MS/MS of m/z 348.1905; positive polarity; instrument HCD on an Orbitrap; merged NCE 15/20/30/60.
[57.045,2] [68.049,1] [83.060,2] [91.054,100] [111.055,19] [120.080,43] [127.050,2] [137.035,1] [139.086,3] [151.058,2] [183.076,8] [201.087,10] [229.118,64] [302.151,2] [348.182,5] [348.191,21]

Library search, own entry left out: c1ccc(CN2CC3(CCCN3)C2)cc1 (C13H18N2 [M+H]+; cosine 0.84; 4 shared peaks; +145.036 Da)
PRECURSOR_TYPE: [M+H]+
Monoisotopic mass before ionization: 347.1845
Which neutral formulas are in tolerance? C11H22FN9O3 (+0.7 ppm), C18H28ClF2NO (+1.4 ppm), C18H25N3O4 (-3.7 ppm); 18 CHNOPSFCl formulas within 5 ppm
What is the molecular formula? C18H25N3O4
Which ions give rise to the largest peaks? 229.118 C10H17N2O4+, 201.087 C8H13N2O4+, 183.076 C8H11N2O3+, 139.086 C7H11N2O+, 120.080 C8H10N+, 111.055 C5H7N2O+, 91.054 C7H7+
Do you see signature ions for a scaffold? 91.054 = benzyl/tropylium
Total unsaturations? 8
Give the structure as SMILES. CCOC(=O)NN=C1CCN(Cc2ccccc2)CC1C(=O)OCC
